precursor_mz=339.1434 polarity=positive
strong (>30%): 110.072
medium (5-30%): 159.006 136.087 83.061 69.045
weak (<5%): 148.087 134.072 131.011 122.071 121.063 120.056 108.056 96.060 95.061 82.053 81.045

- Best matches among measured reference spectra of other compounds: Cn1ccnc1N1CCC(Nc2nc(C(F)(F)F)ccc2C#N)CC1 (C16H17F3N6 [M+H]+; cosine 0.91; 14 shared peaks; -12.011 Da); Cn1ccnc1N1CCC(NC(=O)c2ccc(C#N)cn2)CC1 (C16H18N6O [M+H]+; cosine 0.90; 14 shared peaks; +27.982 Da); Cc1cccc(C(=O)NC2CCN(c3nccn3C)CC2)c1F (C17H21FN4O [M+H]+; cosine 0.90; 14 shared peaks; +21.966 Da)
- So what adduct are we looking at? [M+H]+
- What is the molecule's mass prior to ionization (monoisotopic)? 338.1354
- Molecular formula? C16H17F3N4O
- Annotated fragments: 159.006 C7H2F3O+; 136.087 C7H10N3+; 134.072 C7H8N3+; 110.072 C5H8N3+; 83.061 C4H7N2+; 82.053 C4H6N2+; 81.045 C4H5N2+; 69.045 C3H5N2+
- Structural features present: amide; benzene ring; piperidine; imidazole; aryl fluoride
- Annotation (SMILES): Cn1ccnc1N1CCC(NC(=O)c2c(F)ccc(F)c2F)CC1
- Instrument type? Bruker timsTOF Pro 2
- Collision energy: 60 eV
- CCS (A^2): 173.8
